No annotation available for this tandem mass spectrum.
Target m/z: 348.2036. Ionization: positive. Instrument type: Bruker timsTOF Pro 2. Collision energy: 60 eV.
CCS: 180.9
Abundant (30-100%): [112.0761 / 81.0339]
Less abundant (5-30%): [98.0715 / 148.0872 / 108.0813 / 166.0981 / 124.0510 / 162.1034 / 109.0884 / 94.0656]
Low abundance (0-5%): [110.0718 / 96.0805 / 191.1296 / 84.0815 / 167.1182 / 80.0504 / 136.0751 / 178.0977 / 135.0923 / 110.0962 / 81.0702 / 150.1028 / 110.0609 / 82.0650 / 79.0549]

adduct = [M+H]+
formula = C17H25N5O3
smiles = CN(Cc1ccco1)C(=O)CN1CCCC(O)(Cc2nncn2C)C1
